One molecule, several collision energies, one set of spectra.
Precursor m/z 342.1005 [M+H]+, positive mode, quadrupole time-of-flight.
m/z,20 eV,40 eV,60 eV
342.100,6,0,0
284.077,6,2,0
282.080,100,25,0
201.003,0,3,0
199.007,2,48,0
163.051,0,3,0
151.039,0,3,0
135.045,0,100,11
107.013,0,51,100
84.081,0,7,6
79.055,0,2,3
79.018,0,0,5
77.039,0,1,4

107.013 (C6H3O2+) becomes the base peak at high energy, while 282.080 (C13H16NO4S+) holds that role at low energy.
Main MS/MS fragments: 282.080 C13H16NO4S+, 199.007 C8H7O4S+, 135.045 C8H7O2+, 107.013 C6H3O2+
Anyone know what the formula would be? C15H19NO6S
Which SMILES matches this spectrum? O=C(O)CC1CCCCN1S(=O)(=O)c1cccc2c1OCCO2
